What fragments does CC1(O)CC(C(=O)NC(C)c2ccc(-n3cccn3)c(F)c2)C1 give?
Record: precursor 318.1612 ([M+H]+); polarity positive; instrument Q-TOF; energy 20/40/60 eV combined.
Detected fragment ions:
189.0837 = 1.00 C11H10FN2+
300.1509 = 0.09 C17H19FN3O+
162.0716 = 0.07 C10H9FN+
115.0549 = 0.07
142.0658 = 0.05
112.0764 = 0.04 C6H10NO+
148.0561 = 0.04 C9H7FN+
169.0768 = 0.03
135.0612 = 0.03
174.0594 = 0.03 C10H7FN2+
101.0390 = 0.03 C8H5+
161.0638 = 0.02 C10H8FN+
